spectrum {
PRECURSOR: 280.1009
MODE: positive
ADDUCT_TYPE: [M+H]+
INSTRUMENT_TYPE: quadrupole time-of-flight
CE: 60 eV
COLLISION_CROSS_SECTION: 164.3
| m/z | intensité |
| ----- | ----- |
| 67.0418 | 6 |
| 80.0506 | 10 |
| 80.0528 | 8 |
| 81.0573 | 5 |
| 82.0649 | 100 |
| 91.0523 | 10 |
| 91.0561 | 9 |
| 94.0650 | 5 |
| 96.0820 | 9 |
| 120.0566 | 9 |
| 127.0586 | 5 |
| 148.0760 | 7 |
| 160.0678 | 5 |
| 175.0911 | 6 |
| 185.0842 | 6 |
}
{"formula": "C14H17NO3S", "precursor_ion": "C14H18NO3S+", "fragments": "120.0566 C8H8O+, 96.0820 C6H10N+, 94.0650 C6H8N+, 82.0649 C5H8N+, 81.0573 C5H7N+, 80.0506 C5H6N+", "rdbe": "7", "smiles": "C#CC(C)(C)N(C)S(=O)(=O)c1ccc2c(c1)CCO2", "name": "N-methyl-N-(2-methylbut-3-yn-2-yl)-2,3-dihydro-1-benzofuran-5-sulfonamide"}
